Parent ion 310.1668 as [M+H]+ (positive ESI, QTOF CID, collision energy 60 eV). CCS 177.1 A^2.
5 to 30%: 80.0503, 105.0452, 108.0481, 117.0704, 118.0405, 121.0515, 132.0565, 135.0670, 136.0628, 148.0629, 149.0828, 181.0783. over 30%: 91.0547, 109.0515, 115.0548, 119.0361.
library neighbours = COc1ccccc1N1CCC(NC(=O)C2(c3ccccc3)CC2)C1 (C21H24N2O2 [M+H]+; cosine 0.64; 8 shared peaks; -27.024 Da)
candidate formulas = C17H19N5O (+1.8 ppm), C14H20FN5O2 (-1.9 ppm), C12H25FN3O3P (-7.2 ppm); 21 CHNOPSFCl formulas within 10 ppm
formula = C17H19N5O
fragments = 148.0629 C6H6N5+, 136.0628 C5H6N5+, 121.0515 C5H5N4+, 119.0361 C5H3N4+, 117.0704 C9H9+, 115.0548 C9H7+, 91.0547 C7H7+, 80.0503 C5H6N+
smiles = C1C(c2ccccc2C)OCC(C)N1c1ncnc2[nH]ncc12
